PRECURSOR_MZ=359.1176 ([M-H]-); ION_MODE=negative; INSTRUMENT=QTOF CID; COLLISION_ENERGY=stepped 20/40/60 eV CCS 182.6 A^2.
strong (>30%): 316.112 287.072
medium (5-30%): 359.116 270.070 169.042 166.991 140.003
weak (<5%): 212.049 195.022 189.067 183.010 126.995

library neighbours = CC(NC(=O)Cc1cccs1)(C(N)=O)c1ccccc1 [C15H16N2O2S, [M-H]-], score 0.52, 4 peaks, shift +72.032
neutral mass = 360.1241
formula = C19H21ClN2O3
precursor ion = C19H20ClN2O3-
smiles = CCOc1c(Cl)cccc1CC(=O)NC(C)(C(N)=O)c1ccccc1
name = 2-[2-(3-chloro-2-ethoxyphenyl)acetamido]-2-phenylpropanamide
